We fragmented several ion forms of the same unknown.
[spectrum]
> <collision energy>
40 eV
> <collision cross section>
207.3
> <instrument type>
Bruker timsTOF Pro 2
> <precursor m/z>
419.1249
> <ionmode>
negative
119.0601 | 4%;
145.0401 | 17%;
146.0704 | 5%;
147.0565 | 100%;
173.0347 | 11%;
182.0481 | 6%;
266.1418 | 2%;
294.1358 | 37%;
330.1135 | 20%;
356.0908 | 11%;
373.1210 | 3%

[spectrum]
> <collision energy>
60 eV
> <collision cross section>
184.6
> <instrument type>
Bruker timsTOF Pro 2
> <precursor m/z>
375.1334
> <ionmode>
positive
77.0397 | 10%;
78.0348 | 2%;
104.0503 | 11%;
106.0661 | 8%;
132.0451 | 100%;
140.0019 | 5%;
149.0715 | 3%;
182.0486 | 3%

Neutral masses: 374.1267 from 419.1249 as [M+HCOO]-; 374.1261 from 375.1334 as [M+H]+.
{"formula": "C17H19ClN6O2", "fragments": "from the [M+H]+ precursor, 140.0019 C5H3ClN3+, 132.0451 C8H6NO+, 106.0661 C7H8N+, 104.0503 C7H6N+, 77.0397 C6H5+", "smiles": "NC(=O)Nc1cccc(CNC(=O)c2nc(N3CCCC3)ncc2Cl)c1"}
